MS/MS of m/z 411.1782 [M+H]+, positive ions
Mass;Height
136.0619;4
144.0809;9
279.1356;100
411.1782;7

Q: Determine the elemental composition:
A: C20H22N6O4
Q: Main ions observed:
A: 279.1356 C15H15N6+, 144.0809 C10H10N+, 136.0619 C5H6N5+
Q: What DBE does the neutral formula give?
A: 13
Q: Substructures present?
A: alcohol; benzene ring; indole; imidazole; pyrimidine
Q: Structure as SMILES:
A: OCC1OC(n2cnc3c(NCCc4c[nH]c5ccccc45)ncnc32)C(O)C1O
Q: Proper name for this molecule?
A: A2AR-agonist-1
Q: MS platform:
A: Orbitrap ID-X
Q: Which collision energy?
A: NCE 20%
